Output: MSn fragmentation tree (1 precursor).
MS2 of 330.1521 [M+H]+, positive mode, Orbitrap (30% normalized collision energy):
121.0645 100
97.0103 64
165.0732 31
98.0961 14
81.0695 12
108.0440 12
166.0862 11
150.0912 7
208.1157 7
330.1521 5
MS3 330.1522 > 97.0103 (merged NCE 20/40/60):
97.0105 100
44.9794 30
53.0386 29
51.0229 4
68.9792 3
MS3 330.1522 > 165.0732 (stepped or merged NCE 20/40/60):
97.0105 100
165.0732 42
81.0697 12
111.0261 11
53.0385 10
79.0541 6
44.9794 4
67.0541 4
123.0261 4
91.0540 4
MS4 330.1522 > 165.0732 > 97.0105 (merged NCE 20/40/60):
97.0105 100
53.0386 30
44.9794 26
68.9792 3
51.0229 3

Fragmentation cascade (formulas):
C19H24NO2S+ -(C14H19NO2)-> C5H5S+
C19H24NO2S+ -(C9H11NO2)-> C10H13S+ -(C5H8)-> C5H5S+
Q: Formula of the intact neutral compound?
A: C19H23NO2S
Q: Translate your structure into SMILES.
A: CC(Oc1ccccc1)C(=O)NCC1(c2ccsc2)CCCC1
